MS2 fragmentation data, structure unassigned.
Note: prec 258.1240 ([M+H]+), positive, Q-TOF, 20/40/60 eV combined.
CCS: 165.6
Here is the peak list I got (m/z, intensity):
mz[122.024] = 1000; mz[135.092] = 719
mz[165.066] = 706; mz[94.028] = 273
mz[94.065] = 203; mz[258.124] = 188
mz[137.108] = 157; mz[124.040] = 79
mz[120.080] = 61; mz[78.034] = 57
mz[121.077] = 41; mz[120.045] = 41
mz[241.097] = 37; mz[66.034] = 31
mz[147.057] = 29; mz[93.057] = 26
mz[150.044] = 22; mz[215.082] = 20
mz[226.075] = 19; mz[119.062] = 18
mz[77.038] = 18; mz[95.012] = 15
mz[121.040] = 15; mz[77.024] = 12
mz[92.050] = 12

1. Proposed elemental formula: C14H15N3O2
2. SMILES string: CC1c2cccn2CCN1C(=O)c1ccc(O)nc1
